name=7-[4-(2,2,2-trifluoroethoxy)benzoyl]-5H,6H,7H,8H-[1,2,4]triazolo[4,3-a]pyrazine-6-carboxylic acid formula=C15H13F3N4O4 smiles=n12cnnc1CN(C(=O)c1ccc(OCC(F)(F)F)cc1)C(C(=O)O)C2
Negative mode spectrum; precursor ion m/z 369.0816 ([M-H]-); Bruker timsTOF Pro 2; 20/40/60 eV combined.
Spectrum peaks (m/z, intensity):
strong (>30%): 244.060 325.093
medium (5-30%): 106.043 160.041 161.048 92.027 175.038 369.083
weak (<5%): 217.048 218.044 305.087
CCS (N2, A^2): 186.8
